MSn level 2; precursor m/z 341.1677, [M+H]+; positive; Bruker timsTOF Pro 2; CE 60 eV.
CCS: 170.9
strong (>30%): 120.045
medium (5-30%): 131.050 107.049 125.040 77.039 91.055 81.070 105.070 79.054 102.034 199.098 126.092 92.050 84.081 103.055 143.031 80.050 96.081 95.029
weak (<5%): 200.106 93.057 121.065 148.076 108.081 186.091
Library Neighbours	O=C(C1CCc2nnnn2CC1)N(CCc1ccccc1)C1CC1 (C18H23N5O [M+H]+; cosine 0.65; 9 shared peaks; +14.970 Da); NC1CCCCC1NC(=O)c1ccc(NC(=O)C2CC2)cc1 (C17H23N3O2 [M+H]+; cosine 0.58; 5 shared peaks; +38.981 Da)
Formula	C17H22F2N2O3
Precursor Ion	C17H23F2N2O3+
Smiles	CCOc1ccccc1C(F)(F)C(=O)N1CCCC(CC(N)=O)C1
Name	2-{1-[2-(2-ethoxyphenyl)-2,2-difluoroacetyl]piperidin-3-yl}acetamide
